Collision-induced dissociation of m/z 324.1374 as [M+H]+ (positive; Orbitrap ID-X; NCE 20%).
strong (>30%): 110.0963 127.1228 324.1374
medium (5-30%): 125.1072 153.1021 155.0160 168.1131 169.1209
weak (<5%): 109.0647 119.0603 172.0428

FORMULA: C15H21N3O3S
SMILES: Cc1ccc(S(=O)(=O)NC(=O)NN2CC3CCCC3C2)cc1
NAME: gliclazide
